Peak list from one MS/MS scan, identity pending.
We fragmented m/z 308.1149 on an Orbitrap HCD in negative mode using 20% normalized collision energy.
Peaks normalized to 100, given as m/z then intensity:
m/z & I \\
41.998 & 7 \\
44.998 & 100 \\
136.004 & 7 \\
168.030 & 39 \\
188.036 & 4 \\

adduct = [M+HCOO]-
formula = C11H18FNO5
smiles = COC(=O)CC(NC(=O)OC(C)(C)C)C(=O)CF
name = Boc-D-FMK
